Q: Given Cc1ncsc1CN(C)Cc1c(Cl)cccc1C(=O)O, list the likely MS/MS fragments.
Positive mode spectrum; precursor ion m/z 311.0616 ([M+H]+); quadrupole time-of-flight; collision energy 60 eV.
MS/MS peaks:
strong (>30%): 85.0112 112.0219
medium (5-30%): 125.0155 169.0055
weak (<5%): 77.0389 89.0392 147.0680
